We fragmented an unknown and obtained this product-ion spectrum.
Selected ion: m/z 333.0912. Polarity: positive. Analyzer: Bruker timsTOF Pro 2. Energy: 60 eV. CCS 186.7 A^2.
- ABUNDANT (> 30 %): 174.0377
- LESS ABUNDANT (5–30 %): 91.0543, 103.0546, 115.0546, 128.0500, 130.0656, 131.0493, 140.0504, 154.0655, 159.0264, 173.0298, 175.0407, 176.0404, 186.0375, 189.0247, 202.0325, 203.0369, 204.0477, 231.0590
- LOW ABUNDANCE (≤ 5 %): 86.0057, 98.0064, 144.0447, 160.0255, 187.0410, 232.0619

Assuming [M+H]+, subtracting the adduct gives 333.0912 - 1.0073 = 332.0839 Da for the neutral.
90 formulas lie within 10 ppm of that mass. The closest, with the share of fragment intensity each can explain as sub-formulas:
C14H10F2N6O2 +1.8 ppm, 98%
C16H16N2O4S +2.5 ppm, 100%
C12H15F2N4O3P -3.2 ppm, 97%
Fragment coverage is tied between C16H16N2O4S and C14H10F2N6O2; the assignment is C16H16N2O4S (+2.5 ppm, RDBE 10).
Explaining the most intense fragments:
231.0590 C12H11N2OS+, loss of C4H6O3
202.0325 C11H8NOS+, loss of C5H9NO3
186.0375 C11H8NS+, loss of C5H9NO4
174.0377 C10H8NS+, loss of C6H9NO4
173.0298 C10H7NS+, loss of C6H10NO4
Interpreted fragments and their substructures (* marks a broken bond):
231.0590 *NC(=O)c1cnc(C=Cc2cccc(*)c2)s1
202.0325 *Oc1cccc(C=Cc2ncc(*)s2)c1
186.0375 *c1cccc(C=Cc2ncc(*)s2)c1
This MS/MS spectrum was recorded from CNC(=O)c1cnc(C=Cc2cccc(OCCC(=O)O)c2)s1, which has the formula C16H16N2O4S.
